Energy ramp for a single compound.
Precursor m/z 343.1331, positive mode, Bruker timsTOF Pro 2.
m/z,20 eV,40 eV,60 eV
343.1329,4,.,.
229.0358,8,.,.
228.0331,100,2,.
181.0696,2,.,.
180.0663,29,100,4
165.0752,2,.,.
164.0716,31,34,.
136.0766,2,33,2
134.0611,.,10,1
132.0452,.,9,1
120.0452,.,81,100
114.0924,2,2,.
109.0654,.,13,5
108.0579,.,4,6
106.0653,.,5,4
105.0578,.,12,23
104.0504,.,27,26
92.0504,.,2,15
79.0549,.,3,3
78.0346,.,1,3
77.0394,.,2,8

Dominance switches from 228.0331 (C9H10NO4S+) to 120.0452 (C7H6NO+) across the collision energy range.
Q: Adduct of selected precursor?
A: [M+H]+
Q: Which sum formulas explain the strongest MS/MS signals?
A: 228.0331 C9H10NO4S+; 164.0716 C9H10NO2+; 136.0766 C8H10NO+; 120.0452 C7H6NO+; 105.0578 C7H7N+; 104.0504 C7H6N+; 92.0504 C6H6N+
Q: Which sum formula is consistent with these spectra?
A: C15H22N2O5S
Q: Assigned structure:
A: COC(=O)CNc1ccc(S(=O)(=O)N2CC(C)OC(C)C2)cc1
